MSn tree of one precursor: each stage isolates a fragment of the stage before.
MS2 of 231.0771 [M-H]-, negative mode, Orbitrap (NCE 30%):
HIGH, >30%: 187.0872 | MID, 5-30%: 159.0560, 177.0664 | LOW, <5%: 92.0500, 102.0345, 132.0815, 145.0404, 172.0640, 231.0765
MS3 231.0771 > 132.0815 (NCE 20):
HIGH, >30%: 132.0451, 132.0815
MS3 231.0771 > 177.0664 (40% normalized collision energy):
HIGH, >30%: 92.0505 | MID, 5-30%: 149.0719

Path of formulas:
C12H11N2O3- -(C3H2O)-> C9H9N2O2-
1. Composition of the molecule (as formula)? C12H12N2O3
2. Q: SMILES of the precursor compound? Cn1c(CCC(=O)O)nc2ccccc2c1=O
